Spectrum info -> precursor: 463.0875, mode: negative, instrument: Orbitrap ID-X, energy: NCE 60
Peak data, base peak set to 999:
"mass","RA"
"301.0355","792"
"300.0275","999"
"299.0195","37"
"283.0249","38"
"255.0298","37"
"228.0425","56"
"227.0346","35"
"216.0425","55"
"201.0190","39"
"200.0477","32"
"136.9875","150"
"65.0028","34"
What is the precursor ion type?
[M-H]-
Uncharged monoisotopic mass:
464.0955
Molecular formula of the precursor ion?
C21H19O12-
Assigned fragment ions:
301.0355 C15H9O7-; 300.0275 C15H8O7-; 201.0190 C11H5O4-
Identify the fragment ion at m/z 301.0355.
C15H9O7-
In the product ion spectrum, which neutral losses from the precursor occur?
C6H10O5 (an anhydrohexose) to 301.0355
From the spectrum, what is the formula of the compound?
C21H20O12
What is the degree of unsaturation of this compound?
12
Name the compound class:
Phenylpropanoids and polyketides > Flavonoids
From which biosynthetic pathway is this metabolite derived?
Shikimates and Phenylpropanoids > Flavonoids > Flavones
Substructure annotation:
phenol; alcohol; glycoside; benzene ring
Structure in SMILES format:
O=c1cc(-c2ccc(O)c(O)c2)oc2cc(OC3OC(CO)C(O)C(O)C3O)c(O)c(O)c12
What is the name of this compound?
6-Hydroxyluteolin 7-glucoside
Natural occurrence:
Globularia alypum, Salvia rosmarinus, Salvia officinalis
